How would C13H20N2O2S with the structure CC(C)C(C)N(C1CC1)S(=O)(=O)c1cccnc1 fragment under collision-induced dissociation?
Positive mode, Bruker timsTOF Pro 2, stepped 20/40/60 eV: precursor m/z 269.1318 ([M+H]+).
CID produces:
strong (>30%): 79.0423 199.0542 269.1324 126.1281 144.0117
medium (5-30%): 118.0657 120.0812 96.0448
weak (<5%): 135.0920 106.0653 119.0607 170.0269 181.0436 126.0015 117.0575
